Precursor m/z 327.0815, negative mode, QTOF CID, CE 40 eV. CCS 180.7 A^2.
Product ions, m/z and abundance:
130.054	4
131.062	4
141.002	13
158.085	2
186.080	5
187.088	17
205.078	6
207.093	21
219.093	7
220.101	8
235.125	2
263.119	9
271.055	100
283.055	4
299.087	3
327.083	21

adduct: [M-H]-
formula: C17H16N2O3S
smiles: Cc1coc(-c2cc(NS(=O)(=O)c3ccccc3)ccc2C)n1
